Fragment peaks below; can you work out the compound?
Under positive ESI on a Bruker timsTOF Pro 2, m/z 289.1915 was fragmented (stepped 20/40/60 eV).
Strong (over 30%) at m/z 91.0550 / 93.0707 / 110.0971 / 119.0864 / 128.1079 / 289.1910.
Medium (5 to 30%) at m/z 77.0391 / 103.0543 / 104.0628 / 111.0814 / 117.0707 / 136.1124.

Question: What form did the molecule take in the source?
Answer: [M+H]+
Question: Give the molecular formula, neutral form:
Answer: C17H24N2O2
Question: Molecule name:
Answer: 1-[(2-ethylphenyl)methyl]-3-({7-oxabicyclo[2.2.1]heptan-2-yl}methyl)urea
Question: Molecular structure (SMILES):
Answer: C(=O)(NCc1ccccc1CC)NCC1CC2CCC1O2
